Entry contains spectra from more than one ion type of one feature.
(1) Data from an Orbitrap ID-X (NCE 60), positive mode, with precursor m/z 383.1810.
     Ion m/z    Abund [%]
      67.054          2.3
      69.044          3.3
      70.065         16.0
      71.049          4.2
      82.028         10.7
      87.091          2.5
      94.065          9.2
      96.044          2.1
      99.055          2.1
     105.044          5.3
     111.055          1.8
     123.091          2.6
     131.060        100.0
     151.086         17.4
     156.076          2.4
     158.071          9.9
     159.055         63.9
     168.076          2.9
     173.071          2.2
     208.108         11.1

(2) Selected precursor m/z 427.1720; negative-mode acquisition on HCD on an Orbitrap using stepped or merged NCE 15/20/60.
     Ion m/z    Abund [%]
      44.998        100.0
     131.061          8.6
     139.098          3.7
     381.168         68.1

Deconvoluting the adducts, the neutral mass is 382.1737 from 383.1810 as [M+H]+; 382.1738 from 427.1720 as [M+HCOO]-.
Molecular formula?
C19H22N6O3
Assigned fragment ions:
from the [M+H]+ precursor, 208.108 C10H14N3O2+, 159.055 C9H7N2O+, 131.060 C8H7N2+, 82.028 C4H4NO+, 70.065 C4H8N+
Annotated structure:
Cn1c(N2CCC(NC(=O)Cc3cn4ccccc4n3)C2)cc(=O)n(C)c1=O
